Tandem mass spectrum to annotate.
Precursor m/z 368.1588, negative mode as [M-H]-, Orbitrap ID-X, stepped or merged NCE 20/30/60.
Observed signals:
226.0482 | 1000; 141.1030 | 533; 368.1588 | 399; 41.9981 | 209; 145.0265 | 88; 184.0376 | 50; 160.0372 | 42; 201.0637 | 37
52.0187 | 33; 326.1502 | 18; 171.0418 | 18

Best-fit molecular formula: C18H22F3N3O2
Q: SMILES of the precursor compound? O=C(CCC1CCNC1)NC1CC(=O)N(c2cccc(C(F)(F)F)c2)C1
